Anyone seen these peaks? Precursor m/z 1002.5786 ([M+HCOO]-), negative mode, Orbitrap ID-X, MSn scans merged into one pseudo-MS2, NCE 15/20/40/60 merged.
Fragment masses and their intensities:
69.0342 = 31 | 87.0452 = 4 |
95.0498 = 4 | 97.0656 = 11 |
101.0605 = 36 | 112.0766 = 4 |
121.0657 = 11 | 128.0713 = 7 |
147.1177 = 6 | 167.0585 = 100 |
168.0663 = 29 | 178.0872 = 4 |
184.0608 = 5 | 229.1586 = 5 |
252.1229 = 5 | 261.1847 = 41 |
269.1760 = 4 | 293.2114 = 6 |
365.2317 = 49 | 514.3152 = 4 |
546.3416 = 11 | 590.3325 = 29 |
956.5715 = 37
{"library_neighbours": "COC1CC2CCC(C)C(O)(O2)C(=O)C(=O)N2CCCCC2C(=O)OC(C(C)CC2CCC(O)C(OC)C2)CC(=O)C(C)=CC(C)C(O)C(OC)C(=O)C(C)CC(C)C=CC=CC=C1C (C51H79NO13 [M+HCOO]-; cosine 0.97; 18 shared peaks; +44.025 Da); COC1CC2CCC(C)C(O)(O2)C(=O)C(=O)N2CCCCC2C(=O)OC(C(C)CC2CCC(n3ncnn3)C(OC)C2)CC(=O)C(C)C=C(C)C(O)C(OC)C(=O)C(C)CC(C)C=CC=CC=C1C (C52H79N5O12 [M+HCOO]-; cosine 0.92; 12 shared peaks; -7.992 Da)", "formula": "C53H83NO14", "fragments": "956.5715 C53H82NO14-, 121.0657 C8H9O-, 101.0605 C5H9O2-, 97.0656 C6H9O-, 69.0342 C4H5O-", "class": "Phenylpropanoids and polyketides > Macrolide lactams", "groups": "lactone; lactam; ketone; alcohol; methoxy; piperidine", "smiles": "COC1CC2CCC(C)C(O)(O2)C(=O)C(=O)N2CCCCC2C(=O)OC(C(C)CC2CCC(OCCO)C(OC)C2)CC(=O)C(C)C=C(C)C(O)C(OC)C(=O)C(C)CC(C)C=CC=CC=C1C", "name": "001, RAD"}
